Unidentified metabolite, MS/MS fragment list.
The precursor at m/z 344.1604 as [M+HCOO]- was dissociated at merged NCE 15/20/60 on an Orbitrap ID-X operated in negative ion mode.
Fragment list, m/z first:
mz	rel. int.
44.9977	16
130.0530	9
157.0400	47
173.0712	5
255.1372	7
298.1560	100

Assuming [M+HCOO]-, subtracting the adduct gives 344.1604 - 44.9982 = 299.1622 Da for the neutral.
Neutral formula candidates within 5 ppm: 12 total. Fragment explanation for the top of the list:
C12H22ClN7 -1.1 ppm, 18%
C10H18FN9O +1.2 ppm, 17%
C17H21N3O2 -3.9 ppm, 46%
C15H20F3N3 +4.2 ppm, 21%
C8H23FN7O2P -4.3 ppm, 21%
Fragments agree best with C17H21N3O2, which has 9 rings plus double bonds and a -3.9 ppm error.
Fragment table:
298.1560 C17H20N3O2-, loss of formic acid from the adduct (CH2O2)
173.0712 C10H9N2O-, loss of C8H13NO3
157.0400 C9H5N2O-, loss of C9H17NO3
130.0530 C8H6N2-, loss of C10H16NO4
Best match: Cc1ncc(-c2ccc(NC(=O)CCC3CCNC3)cc2)o1 [C17H21N3O2]
